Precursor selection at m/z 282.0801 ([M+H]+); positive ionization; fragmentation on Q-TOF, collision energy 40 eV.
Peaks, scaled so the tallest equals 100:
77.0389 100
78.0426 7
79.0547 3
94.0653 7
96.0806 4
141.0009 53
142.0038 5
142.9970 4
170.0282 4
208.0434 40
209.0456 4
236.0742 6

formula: C13H15NO4S
smiles: O=C(O)C1C2CCC(C2)N1S(=O)(=O)c1ccccc1
name: 2-(benzenesulfonyl)-2-azabicyclo[2.2.1]heptane-3-carboxylic acid
